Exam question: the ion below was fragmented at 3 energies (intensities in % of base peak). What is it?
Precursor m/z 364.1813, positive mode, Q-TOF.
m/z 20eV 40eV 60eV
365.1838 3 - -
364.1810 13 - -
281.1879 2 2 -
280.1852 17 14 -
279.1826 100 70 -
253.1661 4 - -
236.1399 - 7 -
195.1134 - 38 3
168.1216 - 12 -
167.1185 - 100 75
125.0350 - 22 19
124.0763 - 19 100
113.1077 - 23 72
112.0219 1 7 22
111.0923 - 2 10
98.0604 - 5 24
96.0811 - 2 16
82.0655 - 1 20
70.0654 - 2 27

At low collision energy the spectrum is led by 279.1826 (C14H23N4O2+); at high energy, 124.0763 (C7H10NO+) takes over.
Question: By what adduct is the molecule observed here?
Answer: [M+H]+
Question: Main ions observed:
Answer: 279.1826 C14H23N4O2+, 195.1134 C10H15N2O2+, 167.1185 C9H15N2O+, 125.0350 C5H5N2O2+, 124.0763 C7H10NO+, 113.1077 C6H13N2+, 112.0219 C5H6NS+, 98.0604 C5H8NO+
Question: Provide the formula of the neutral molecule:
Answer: C17H25N5O2S
Question: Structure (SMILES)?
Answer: CC(C)c1noc(CCC(=O)N2CCN(C(C)c3nccs3)CC2)n1
